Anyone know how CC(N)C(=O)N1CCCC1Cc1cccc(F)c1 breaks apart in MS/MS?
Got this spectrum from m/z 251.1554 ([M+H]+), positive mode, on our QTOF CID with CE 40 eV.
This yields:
70.065/32 [C4H8N+], 83.030/3, 109.045/100 [C7H6F+], 115.054/6 [C9H7+], 123.062/5 [C8H8F+], 135.061/49 [C9H8F+], 148.068/5 [C10H9F+], 161.077/2 [C11H10F+], 163.092/31 [C11H12F+], 180.119/47 [C11H15FN+]
Collision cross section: 154.0
